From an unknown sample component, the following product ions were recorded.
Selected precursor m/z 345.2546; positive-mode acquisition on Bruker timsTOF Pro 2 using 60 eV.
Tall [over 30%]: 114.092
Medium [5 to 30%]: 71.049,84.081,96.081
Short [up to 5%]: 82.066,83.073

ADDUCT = [M+H]+
NEUTRAL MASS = 344.2464
PRECURSOR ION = C21H33N2O2+
FRAGMENTS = 114.092 C6H12NO+; 96.081 C6H10N+; 84.081 C5H10N+; 71.049 C4H7O+
FORMULA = C21H32N2O2
RDBE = 7
GROUPS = amide, alcohol, tertiary amine, benzene ring, pyrrolidine
SMILES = CC(C)(C)c1ccc(C2CCCN2C(=O)CN2CCC(CO)C2)cc1
NAME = 1-[2-(4-tert-butylphenyl)pyrrolidin-1-yl]-2-[3-(hydroxymethyl)pyrrolidin-1-yl]ethan-1-one
